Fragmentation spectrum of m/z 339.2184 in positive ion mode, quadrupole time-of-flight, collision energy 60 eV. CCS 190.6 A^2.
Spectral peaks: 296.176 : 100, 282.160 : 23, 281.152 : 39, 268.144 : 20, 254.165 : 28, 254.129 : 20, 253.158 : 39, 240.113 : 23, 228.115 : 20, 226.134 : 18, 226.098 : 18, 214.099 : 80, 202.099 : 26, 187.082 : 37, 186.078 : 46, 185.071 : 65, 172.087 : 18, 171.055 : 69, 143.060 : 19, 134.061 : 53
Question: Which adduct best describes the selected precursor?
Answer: [M+H]+
Question: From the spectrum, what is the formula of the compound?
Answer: C20H26N4O
Question: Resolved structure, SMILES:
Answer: c1cc(-c2nccc(N3CCC(C4CCNC4)CC3)n2)ccc1OC
